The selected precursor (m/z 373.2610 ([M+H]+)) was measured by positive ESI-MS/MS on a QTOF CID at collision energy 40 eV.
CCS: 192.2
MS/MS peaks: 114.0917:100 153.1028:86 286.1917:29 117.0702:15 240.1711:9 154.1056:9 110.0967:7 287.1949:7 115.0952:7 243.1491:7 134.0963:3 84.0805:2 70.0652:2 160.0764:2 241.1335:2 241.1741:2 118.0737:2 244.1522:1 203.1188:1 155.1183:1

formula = C21H32N4O2
smiles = CC1c2ccccc2CN1C(=O)NC1CCCN(CCN2CCOCC2)C1
